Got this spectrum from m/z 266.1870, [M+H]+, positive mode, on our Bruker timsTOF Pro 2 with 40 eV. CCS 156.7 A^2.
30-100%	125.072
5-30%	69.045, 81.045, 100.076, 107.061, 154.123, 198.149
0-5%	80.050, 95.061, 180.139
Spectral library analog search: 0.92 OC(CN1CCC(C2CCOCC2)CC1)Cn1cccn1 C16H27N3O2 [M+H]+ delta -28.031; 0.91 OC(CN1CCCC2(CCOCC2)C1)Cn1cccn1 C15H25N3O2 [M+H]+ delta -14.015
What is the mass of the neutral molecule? 265.1790
Formulas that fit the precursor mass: C14H23N3O2 (+2.6 ppm), C13H28ClNO2 (-4.3 ppm), C7H20FN9O (+8.4 ppm); 7 CHNOPSFCl formulas within 10 ppm
Candidate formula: C14H23N3O2
Identify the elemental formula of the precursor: C14H24N3O2+
Are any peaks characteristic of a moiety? 100.076 = methylene-morpholinium
2D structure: OC(CN1CCOC2CCCCC21)Cn1cccn1
